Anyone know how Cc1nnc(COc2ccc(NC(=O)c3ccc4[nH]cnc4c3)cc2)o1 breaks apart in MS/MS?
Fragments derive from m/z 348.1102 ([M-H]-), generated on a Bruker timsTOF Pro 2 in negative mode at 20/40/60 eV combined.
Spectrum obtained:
107.0382/5.1 115.0304/8.1(C7H3N2-) 116.0381/100.0(C7H4N2-) 144.0335/20.4 251.0703/83.0 348.1103/20.1(C18H14N5O3-)
CCS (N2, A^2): 193.9
